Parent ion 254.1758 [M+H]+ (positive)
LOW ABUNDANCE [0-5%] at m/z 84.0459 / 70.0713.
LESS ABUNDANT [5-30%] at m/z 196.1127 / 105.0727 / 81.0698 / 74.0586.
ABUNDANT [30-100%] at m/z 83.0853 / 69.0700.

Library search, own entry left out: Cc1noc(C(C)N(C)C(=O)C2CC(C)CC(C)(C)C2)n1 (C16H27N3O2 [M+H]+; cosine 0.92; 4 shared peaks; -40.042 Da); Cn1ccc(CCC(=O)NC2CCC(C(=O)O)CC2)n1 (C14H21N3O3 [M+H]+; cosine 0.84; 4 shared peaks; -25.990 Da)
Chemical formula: C14H23NO3
What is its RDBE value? 4
What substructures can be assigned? lactone, amide
Structure, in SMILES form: CC1CC(C(=O)NC2CCOC2=O)CC(C)(C)C1
Which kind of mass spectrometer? Bruker timsTOF Pro 2
Collision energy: 60 eV
CCS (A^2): 163.8
